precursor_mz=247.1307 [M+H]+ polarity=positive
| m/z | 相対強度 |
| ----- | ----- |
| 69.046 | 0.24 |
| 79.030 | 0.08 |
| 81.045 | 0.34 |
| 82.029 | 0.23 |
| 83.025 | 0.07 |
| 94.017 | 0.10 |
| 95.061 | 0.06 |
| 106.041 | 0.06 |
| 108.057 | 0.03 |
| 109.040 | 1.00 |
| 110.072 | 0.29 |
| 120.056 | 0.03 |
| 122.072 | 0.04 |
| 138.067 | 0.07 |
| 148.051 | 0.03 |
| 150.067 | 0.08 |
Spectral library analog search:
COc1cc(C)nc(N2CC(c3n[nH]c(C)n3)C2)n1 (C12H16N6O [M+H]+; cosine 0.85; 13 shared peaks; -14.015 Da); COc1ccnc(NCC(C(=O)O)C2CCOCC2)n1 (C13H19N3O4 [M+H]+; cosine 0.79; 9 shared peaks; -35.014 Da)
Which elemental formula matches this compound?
C11H14N6O
Major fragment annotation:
150.067 C7H8N3O+, 138.067 C6H8N3O+, 110.072 C5H8N3+, 109.040 C5H5N2O+, 95.061 C5H7N2+, 81.045 C4H5N2+, 79.030 C4H3N2+, 69.046 C3H5N2+
What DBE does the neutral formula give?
8
Propose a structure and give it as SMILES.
[nH]1nc(C2CN(c3nccc(OC)n3)C2)nc1C
Instrument:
Bruker timsTOF Pro 2
CE:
60 eV
CCS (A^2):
157.8
